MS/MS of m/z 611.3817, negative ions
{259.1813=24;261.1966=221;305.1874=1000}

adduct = [2M-H]-
formula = C17H26N2O3
precursor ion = C34H51N4O6-
smiles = O=C(O)C1(C(=O)NCC2CCCN(CC3CC3)C2)CC=CC1
name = 1-({[1-(cyclopropylmethyl)piperidin-3-yl]methyl}carbamoyl)cyclopent-3-ene-1-carboxylic acid
instrument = Bruker timsTOF Pro 2
collision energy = 20 eV
ccs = 246.6
